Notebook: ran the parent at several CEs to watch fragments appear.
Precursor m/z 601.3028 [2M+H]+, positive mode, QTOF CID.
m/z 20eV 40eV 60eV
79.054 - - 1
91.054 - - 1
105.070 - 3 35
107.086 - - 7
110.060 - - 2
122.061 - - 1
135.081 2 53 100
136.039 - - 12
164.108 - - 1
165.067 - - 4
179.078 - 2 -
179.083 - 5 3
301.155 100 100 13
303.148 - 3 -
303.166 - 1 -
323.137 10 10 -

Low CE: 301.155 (C17H21N2O3+) most intense. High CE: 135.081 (C9H11O+) most intense.
{"fragments": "301.155 C17H21N2O3+, 136.039 C7H6NO2+, 135.081 C9H11O+, 105.070 C8H9+", "formula": "C17H20N2O3", "smiles": "c1cc(OC)c(CN(C)C(=O)c2ccn(C)c(=O)c2)cc1C"}
